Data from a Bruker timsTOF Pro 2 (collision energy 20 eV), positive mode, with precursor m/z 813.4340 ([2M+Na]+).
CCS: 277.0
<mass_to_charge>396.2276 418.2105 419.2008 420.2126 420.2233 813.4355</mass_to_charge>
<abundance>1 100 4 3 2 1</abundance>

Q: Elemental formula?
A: C23H29N3O3
Q: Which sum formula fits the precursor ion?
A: C46H58N6NaO6+
